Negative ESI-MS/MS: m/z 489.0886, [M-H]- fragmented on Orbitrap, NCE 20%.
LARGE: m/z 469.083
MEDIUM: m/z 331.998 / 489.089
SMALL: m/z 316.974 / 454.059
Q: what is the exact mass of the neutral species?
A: 490.0975
Q: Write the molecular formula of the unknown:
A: C23H21Cl2FN4O3
Q: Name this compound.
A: Poziotinib
Q: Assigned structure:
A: C=CC(=O)N1CCC(Oc2cc3c(Nc4ccc(Cl)c(Cl)c4F)ncnc3cc2OC)CC1
